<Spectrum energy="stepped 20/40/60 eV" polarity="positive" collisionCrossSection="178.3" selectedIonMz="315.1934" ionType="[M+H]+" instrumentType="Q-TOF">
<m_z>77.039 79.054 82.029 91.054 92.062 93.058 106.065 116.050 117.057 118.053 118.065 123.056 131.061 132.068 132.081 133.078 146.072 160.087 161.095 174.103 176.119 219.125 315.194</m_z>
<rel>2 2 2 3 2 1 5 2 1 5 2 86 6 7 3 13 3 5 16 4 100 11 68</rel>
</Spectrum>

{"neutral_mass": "314.1855", "fragments": "219.125 C11H15N4O+, 176.119 C10H14N3+, 133.078 C8H9N2+, 132.068 C8H8N2+, 123.056 C6H7N2O+", "formula": "C16H22N6O", "rdbe": "9", "groups": "amide, aniline nitrogen, pyrrolidine, pyrazole", "name": "6-[1-(1,3-dimethyl-1H-pyrazole-4-carbonyl)pyrrolidin-2-yl]-N,N-dimethylpyridazin-3-amine", "smiles": "Cc1nn(C)cc1C(=O)N1CCCC1c1ccc(N(C)C)nn1"}
